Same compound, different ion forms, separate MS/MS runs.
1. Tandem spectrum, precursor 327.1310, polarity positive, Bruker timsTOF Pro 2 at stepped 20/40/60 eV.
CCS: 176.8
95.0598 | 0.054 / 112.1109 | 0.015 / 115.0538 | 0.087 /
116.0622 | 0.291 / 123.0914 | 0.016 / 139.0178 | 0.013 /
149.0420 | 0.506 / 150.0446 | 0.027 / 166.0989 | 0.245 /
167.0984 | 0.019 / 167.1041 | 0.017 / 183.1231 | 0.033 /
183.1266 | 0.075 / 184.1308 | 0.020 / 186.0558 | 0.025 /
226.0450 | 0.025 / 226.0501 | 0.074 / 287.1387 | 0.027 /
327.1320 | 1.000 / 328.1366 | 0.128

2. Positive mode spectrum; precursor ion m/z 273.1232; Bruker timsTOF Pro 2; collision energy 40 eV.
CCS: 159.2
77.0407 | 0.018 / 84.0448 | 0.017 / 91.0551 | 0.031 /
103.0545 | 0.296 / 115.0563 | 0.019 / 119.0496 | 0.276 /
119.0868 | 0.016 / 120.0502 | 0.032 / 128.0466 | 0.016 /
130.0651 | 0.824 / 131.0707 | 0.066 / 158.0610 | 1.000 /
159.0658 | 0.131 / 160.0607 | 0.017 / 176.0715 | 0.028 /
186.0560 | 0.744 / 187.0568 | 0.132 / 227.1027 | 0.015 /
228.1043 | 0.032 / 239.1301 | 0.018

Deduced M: 304.1418 from 327.1310 as [M+Na]+; 304.1421 from 273.1232 as [M+H-CH3OH]+.
Best-fit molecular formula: C16H20N2O4
Key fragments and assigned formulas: from the [M+Na]+ precursor, 149.0420 C6H8NNaO2+; 95.0598 C5H7N2+
Propose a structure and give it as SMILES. COCC(O)CN(C)C(=O)c1ncoc1-c1ccc(C)cc1
Identified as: N-(2-hydroxy-3-methoxypropyl)-N-methyl-5-(4-methylphenyl)-1,3-oxazole-4-carboxamide
